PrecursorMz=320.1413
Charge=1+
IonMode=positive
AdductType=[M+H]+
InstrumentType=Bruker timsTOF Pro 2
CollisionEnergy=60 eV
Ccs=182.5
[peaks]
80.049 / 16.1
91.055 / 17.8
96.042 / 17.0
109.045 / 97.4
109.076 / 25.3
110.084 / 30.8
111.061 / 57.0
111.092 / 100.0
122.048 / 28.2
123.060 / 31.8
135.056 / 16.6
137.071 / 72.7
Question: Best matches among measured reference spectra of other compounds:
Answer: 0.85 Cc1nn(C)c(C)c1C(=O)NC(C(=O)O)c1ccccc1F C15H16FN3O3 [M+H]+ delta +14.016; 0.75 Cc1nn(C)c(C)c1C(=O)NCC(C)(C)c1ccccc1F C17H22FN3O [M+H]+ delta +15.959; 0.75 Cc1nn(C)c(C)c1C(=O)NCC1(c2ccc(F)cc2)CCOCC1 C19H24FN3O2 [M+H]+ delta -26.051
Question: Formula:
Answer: C16H18FN3O3
Question: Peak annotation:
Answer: 137.071 C7H9N2O+; 123.060 C8H8F+; 111.092 C6H11N2+; 111.061 C7H8F+; 109.045 C7H6F+
Question: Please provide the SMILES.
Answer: Cc1cc(C(NC(=O)c2c(C)nn(C)c2C)C(=O)O)ccc1F
